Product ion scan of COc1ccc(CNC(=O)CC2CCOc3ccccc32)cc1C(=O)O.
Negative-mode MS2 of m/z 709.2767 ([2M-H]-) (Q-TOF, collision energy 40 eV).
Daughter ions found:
354.1337:100[C20H20NO5-] 190.0866:95[C11H12NO2-] 310.1447:85[C19H20NO3-] 280.1333:59[C18H18NO2-] 119.0509:42[C8H7O-] 147.0811:14[C10H11O-] 173.0604:6[C11H9O2-] 308.1307:2[C19H18NO3-]
